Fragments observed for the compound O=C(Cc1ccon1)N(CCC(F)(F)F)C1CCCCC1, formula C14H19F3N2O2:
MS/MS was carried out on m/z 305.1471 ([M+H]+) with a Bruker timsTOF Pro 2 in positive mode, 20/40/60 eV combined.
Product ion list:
above 30% of base peak: m/z 223.069 [C8H10F3N2O2+] 114.053 [C3H7F3N+]
5-30%: m/z 82.029 [C4H4NO+] 205.059 [C8H8F3N2O+] 110.024 [C5H4NO2+] 109.040 [C5H5N2O+] 305.148 [C14H20F3N2O2+]
below 5%: m/z 83.086 [C6H11+]
CCS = 165.6
